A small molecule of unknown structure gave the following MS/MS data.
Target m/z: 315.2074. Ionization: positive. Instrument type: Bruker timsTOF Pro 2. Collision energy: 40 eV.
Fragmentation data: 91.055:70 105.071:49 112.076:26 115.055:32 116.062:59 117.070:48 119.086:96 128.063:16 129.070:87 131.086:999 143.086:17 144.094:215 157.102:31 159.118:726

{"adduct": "[M+H]+", "formula": "C19H26N2O2", "smiles": "Cc1cc(C)cc(C2(C(=O)N3CCC(C(N)=O)CC3)CCC2)c1", "name": "1-[1-(3,5-dimethylphenyl)cyclobutanecarbonyl]piperidine-4-carboxamide"}
